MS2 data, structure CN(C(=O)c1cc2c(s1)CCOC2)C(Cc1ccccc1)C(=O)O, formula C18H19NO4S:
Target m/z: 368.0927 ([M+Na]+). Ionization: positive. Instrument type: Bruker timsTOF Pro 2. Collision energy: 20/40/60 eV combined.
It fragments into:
over 30% at m/z 156.079 [C9H11NNa+], 207.010, 368.093 [C18H19NNaO4S+].
5 to 30% at m/z 134.096 [C9H12N+].
up to 5% at m/z 119.072, 127.054.
